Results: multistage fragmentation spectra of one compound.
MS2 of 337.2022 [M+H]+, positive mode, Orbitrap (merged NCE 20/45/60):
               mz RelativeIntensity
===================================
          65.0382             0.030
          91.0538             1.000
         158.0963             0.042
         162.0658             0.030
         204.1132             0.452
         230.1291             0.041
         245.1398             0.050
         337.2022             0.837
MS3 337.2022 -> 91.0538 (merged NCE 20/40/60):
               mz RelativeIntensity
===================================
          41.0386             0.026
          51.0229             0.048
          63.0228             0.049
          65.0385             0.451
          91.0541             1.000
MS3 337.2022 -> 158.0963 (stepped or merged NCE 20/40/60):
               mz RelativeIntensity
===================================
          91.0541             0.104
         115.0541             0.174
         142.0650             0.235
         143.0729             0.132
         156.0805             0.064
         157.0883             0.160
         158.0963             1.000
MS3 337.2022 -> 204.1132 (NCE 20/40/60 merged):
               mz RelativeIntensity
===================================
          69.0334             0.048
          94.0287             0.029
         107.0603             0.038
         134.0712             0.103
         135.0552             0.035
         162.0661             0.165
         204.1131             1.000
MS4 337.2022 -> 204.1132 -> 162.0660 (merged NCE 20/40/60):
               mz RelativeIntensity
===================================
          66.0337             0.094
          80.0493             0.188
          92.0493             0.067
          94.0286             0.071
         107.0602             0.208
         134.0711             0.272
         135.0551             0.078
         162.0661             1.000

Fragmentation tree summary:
C20H25N4O+ -(C13H18N4O)-> C7H7+
C20H25N4O+ -(C9H13N3O)-> C11H12N+
C20H25N4O+ -(C9H11N)-> C11H14N3O+ -(C3H6)-> C8H8N3O+
- State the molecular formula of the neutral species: C20H24N4O
- Structure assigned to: 2-(4-benzylpiperazin-1-yl)-7-methyl-7,8-dihydroquinazolin-5(6H)-one
- What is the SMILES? CC1CC(=O)c2cnc(N3CCN(Cc4ccccc4)CC3)nc2C1
